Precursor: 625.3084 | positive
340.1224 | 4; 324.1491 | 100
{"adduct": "[2M+Na]+", "neutral_mass": "301.1590", "formula": "C17H20FN3O", "rdbe": "9", "name": "3-cyclopropyl-1-[2-(5-fluoro-1H-indol-3-yl)ethyl]-3-(prop-2-en-1-yl)urea", "smiles": "C=CCN(C(=O)NCCc1c[nH]c2ccc(F)cc12)C1CC1", "instrument": "Bruker timsTOF Pro 2", "collision_energy": "40 eV", "ccs": "232.9"}
